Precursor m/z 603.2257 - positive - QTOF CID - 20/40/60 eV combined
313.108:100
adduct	[2M+Na]+
formula	C14H15FN4O2
precursor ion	C28H30F2N8NaO4+
